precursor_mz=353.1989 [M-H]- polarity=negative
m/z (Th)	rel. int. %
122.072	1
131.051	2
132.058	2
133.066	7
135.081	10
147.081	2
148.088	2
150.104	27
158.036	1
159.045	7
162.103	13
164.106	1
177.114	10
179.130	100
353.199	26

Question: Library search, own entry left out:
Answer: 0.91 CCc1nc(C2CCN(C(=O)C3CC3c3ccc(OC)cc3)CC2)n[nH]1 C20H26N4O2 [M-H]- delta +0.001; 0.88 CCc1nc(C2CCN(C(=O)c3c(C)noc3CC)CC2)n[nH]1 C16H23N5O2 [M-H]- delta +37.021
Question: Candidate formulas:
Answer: C20H26N4O2 (+1.7 ppm), C16H34O6S (-4.0 ppm), C15H27ClN8 (+4.1 ppm), C15H32FN2O4P (-6.2 ppm), C18H25F3N4 (+8.6 ppm); 41 CHNOPSFCl formulas within 10 ppm
Question: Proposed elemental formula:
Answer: C20H26N4O2
Question: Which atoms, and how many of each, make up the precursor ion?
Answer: C20H25N4O2-
Question: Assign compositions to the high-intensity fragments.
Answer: 179.130 C9H15N4-, 177.114 C9H13N4-, 162.103 C9H12N3-, 150.104 C8H12N3-, 135.081 C9H11O-
Question: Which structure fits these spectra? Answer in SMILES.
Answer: CCc1nc(C2CCN(C(=O)C3CC3c3cccc(OC)c3)CC2)n[nH]1
Question: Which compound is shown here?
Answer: 4-(5-ethyl-1H-1,2,4-triazol-3-yl)-1-[2-(3-methoxyphenyl)cyclopropanecarbonyl]piperidine
Question: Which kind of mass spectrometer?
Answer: Bruker timsTOF Pro 2
Question: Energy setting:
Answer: 40 eV
Question: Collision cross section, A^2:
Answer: 189.5
